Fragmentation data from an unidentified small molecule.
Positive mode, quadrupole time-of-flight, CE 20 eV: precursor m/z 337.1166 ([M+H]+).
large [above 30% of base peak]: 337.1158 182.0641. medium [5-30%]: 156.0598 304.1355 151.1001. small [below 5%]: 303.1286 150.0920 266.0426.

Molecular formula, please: C15H20N4OS2. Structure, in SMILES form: COc1c(C)cnc(CSc2nnc(N3CCCC3)s2)c1C. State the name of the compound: 4-methoxy-3,5-dimethyl-2-({[5-(pyrrolidin-1-yl)-1,3,4-thiadiazol-2-yl]sulfanyl}methyl)pyridine.
